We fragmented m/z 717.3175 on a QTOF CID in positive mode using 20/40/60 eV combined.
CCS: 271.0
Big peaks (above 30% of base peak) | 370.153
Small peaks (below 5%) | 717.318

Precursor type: [2M+Na]+. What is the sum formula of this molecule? C21H21N3O2. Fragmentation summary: 370.153 C21H21N3NaO2+.
